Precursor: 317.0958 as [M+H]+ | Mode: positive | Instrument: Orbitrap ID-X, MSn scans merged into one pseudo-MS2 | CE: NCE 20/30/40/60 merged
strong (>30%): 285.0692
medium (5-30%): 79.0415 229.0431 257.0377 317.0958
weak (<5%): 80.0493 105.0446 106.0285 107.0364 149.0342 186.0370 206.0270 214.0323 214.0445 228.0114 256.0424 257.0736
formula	C16H16N2O3S
smiles	COC(=O)c1c(NC(=O)c2ccncc2)sc2c1CCCC2
name	methyl 2-[(pyridin-4-ylcarbonyl)amino]-4,5,6,7-tetrahydro-1-benzothiophene-3-carboxylate
